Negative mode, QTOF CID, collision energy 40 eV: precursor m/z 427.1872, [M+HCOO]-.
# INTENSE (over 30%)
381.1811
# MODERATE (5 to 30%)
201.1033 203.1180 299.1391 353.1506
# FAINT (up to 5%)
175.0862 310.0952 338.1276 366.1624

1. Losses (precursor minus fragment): CH2O2 (formic acid from the adduct) to 381.1811; C3H6O2 (C3H6O2 (methyl acetate or propionic acid)) to 353.1506
2. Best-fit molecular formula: C22H26N2O4
3. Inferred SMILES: COc1cc(CNCc2cccc(NC(=O)C3CCC3)c2)cc2c1OCCO2
